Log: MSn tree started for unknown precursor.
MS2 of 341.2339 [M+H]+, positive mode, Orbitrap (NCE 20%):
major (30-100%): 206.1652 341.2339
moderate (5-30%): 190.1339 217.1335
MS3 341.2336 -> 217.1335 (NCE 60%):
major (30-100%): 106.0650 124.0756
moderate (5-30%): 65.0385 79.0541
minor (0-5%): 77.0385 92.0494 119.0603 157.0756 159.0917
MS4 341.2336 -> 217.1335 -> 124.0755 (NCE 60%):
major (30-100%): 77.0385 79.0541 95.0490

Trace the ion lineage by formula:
C20H29N4O+ -(C7H12N2)-> C13H17N2O+ -(C6H7N)-> C7H10NO+
Formula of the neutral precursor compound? C20H28N4O
Resolved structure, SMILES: CCC(C(=O)Nc1ccc(C)cc1)N1CCC(c2ccn(C)n2)CC1
